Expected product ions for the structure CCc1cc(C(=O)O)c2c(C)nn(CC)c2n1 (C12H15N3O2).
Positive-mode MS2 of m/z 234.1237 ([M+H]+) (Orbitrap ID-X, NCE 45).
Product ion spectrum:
119.073  37, 150.091  35, 162.102  27 "C9H12N3+", 163.063  108, 178.086  82, 191.069  142 "C9H9N3O2+", 206.092  999 "C10H12N3O2+", 234.124  75 "C12H16N3O2+"
